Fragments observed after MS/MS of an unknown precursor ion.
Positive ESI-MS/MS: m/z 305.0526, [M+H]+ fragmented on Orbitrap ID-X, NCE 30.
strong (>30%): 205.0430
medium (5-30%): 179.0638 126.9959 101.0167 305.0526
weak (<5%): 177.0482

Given [M+H]+, one obtains M = 305.0526 - 1.0073 = 304.0453 Da.
Entry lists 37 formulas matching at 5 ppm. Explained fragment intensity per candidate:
C13H12N4OS2 +0.2 ppm, 100%
C10H13FN4O2S2 -3.5 ppm, 100%
C10H10F2N4O3S +3.8 ppm, 100%
Result: C13H12N4OS2 (+0.2 ppm, RDBE 10). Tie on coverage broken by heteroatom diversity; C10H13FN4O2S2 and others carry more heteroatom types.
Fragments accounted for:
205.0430 C10H9N2OS+, loss of C3H4N2S
179.0638 C9H11N2S+, loss of C4H2N2OS
177.0482 C9H9N2S+, loss of C4H4N2OS
126.9959 C4H3N2OS+, loss of C9H10N2S
101.0167 C3H5N2S+, loss of C10H8N2OS
Which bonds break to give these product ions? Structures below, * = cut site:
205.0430 *C(=O)c1sc2nc(C)cc(C)c2c1N
179.0638 *c1sc2nc(C)cc(C)c2c1N
177.0482 *c1sc2nc(C)cc(C)c2c1N
126.9959 *C(=O)Nc1nccs1
The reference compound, Cc1cc(C)c2c(N)c(C(=O)Nc3nccs3)sc2n1, has the formula C13H12N4OS2.
